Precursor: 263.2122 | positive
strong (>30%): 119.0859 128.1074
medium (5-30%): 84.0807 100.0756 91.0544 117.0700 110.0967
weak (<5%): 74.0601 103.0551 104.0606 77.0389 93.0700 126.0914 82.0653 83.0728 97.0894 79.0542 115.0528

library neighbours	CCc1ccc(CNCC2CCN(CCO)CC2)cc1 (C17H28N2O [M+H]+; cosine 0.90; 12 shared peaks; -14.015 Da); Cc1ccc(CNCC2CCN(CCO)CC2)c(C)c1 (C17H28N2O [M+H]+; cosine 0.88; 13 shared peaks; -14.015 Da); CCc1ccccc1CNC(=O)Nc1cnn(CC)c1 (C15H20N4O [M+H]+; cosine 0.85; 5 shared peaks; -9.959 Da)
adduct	[M+H]+
formula	C16H26N2O
diagnostic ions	91.0544 = benzyl/tropylium; 84.0807 = tetrahydropyridinium (piperidine type); 77.0389 = phenyl
smiles	Cc1ccc(CNC2CCCN(CCO)C2)c(C)c1
name	2-(3-{[(2,4-dimethylphenyl)methyl]amino}piperidin-1-yl)ethan-1-ol
instrument	Bruker timsTOF Pro 2
collision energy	40 eV
ccs	160.1
